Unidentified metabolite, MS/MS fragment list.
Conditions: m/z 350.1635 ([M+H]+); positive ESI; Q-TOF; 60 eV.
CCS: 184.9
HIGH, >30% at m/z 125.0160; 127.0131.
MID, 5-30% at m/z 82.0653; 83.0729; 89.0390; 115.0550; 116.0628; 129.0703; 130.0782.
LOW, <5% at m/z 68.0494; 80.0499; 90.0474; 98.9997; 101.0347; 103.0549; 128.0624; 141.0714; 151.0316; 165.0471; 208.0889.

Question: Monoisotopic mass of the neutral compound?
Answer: 349.1557
Question: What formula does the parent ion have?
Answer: C18H25ClN3O2+
Question: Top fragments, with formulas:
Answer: 129.0703 C10H9+, 125.0160 C7H6Cl+, 116.0628 C9H8+
Question: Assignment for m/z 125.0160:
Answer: C7H6Cl+
Question: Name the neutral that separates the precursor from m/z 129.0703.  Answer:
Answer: C8H16ClN3O2
Question: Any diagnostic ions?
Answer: 125.0160 = chlorobenzyl
Question: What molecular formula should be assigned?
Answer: C18H24ClN3O2
Question: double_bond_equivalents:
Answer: 8
Question: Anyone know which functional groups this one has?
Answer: tertiary amine; benzene ring; piperidine; aryl chloride
Question: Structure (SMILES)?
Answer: CC(C)OCc1noc(CN2CCCCC2c2ccc(Cl)cc2)n1
Question: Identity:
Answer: 2-(4-chlorophenyl)-1-({3-[(propan-2-yloxy)methyl]-1,2,4-oxadiazol-5-yl}methyl)piperidine
